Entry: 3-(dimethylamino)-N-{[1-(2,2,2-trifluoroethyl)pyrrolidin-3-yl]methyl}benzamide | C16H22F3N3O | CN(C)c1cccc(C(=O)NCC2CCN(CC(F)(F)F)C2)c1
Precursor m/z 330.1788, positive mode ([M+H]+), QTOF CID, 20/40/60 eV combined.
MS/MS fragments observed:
m=330.1794;h=60(C16H23F3N3O+) m=148.0768;h=100(C9H10NO+) m=120.0819;h=55 m=105.0583;h=9 m=104.0506;h=4 m=91.0555;h=5 m=79.0556;h=4 m=77.0400;h=6
